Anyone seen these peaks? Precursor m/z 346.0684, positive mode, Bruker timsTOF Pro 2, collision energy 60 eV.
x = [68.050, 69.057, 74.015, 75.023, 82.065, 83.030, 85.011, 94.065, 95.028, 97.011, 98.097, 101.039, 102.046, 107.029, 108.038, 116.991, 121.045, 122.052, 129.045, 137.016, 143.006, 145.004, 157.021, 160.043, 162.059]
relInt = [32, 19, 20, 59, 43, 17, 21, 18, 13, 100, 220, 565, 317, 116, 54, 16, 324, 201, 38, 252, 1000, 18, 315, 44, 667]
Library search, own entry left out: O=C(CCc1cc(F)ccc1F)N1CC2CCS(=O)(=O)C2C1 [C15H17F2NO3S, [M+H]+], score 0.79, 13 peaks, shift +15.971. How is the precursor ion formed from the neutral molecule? [M+H]+. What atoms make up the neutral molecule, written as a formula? C15H17ClFNO3S. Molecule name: (3aR,6aS)-5-[3-(4-chloro-3-fluorophenyl)propanoyl]-hexahydro-1H-2lambda6-thieno[3,4-c]pyrrole-2,2-dione. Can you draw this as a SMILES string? O=C(CCc1ccc(Cl)c(F)c1)N1CC2CS(=O)(=O)CC2C1.
